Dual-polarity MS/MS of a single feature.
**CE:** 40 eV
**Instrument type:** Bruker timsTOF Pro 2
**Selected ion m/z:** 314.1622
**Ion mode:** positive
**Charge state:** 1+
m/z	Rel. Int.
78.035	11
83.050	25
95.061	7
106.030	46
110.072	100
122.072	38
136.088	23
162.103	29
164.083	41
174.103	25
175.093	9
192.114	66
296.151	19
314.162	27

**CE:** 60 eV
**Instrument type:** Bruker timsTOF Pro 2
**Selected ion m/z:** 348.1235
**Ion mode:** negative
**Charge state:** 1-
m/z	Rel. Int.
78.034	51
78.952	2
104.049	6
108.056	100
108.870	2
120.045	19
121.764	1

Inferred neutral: 313.1549 from 314.1622 as [M+H]+; 313.1541 from 348.1235 as [M+Cl]-
formula	C16H19N5O2
fragments	from the [M+H]+ precursor, 192.114 C10H14N3O+, 164.083 C8H10N3O+, 122.072 C6H8N3+, 110.072 C5H8N3+, 106.030 C6H4NO+
smiles	Cc1nccc(NC2COCCC2NC(=O)c2ccncc2)n1
